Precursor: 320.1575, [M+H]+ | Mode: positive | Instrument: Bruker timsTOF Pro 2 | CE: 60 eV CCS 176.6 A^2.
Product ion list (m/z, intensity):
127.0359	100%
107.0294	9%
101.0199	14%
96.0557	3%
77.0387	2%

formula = C17H19F2N3O
groups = tertiary amine; benzene ring; piperidine; aryl fluoride
smiles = c1(C2CCCN(Cc3cccc(F)c3F)C2)noc(C2CC2)n1
